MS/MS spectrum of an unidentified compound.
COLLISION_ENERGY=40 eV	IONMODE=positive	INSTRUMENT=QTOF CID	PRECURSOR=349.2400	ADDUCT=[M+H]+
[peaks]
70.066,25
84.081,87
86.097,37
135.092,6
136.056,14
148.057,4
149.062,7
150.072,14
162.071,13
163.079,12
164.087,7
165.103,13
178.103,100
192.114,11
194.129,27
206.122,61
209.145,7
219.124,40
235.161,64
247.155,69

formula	C19H29FN4O
smiles	CCN1CCN(c2ccc(F)cc2C(C)NC(=O)C2CCCN2)CC1
